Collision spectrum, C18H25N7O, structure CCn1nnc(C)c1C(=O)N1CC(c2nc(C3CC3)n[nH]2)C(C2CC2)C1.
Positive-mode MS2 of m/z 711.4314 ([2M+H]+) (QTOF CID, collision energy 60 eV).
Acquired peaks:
82.0295 7
82.0655 5 C5H8N+
95.0499 5 C6H7O+
110.0607 28 C6H8NO+
163.1218 4
190.1324 7 C11H16N3+
202.1340 11 C12H16N3+
217.1455 36 C12H17N4+
245.1416 11 C13H17N4O+
245.1761 5
283.1559 6
356.2188 100 C18H26N7O+
Ion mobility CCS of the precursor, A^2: 286.6
